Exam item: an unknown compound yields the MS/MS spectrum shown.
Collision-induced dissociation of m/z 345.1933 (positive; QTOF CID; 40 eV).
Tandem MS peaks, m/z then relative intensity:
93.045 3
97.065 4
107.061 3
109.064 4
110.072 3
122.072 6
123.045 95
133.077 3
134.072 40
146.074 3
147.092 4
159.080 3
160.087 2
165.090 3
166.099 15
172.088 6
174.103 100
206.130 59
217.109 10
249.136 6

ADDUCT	[M+H]+
PRECURSOR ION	C18H25N4O3+
FRAGMENTS	206.130 C11H16N3O+; 174.103 C10H12N3+; 166.099 C8H12N3O+; 134.072 C7H8N3+; 123.045 C7H7O2+
FORMULA	C18H24N4O3
GROUPS	amide; methoxy; aniline nitrogen; pyrrolidine; furan; pyrimidine
SMILES	COC1CC(CNC(=O)c2cc(C)c(C)o2)N(c2cc(C)ncn2)C1
NAME	N-{[(2S,4S)-4-methoxy-1-(6-methylpyrimidin-4-yl)pyrrolidin-2-yl]methyl}-4,5-dimethylfuran-2-carboxamide
